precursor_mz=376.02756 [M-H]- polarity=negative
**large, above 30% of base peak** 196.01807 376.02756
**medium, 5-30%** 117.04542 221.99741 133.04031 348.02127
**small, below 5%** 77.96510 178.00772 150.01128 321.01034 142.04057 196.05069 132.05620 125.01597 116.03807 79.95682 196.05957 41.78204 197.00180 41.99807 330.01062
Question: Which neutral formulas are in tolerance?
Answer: C15H12ClN5O3S (-0.3 ppm), C12H16Cl2F3N3OS (+1.4 ppm), C10H15ClF3N5OS2 (-2.7 ppm), C10H12ClF4N5O2S (+3.2 ppm); 81 CHNOPSFCl formulas within 5 ppm
Question: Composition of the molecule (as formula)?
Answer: C15H12ClN5O3S
Question: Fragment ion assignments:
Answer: 77.96510 NO2S-
Question: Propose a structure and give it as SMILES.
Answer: O=C(Cc1ccc(Cl)cc1)NS(=O)(=O)c1cccc(-n2cnnn2)c1
Question: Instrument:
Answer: Orbitrap ID-X
Question: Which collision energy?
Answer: NCE 20%
